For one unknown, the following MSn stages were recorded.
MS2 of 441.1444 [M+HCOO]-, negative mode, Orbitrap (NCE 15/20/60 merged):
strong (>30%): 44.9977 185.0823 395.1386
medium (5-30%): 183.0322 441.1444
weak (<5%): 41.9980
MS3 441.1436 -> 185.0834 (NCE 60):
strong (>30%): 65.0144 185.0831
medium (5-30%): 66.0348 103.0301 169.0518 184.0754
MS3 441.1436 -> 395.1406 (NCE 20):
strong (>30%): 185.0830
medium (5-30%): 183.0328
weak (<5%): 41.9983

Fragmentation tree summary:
C21H22ClN6O3- -(C11H13ClN2O3)-> C10H9N4-
C21H22ClN6O3- -(CH2O2)-> C20H20ClN6O-
formula	C20H21ClN6O
smiles	O=C(NCCn1nc(-c2cnccn2)cc1C1CC1)NCc1ccc(Cl)cc1
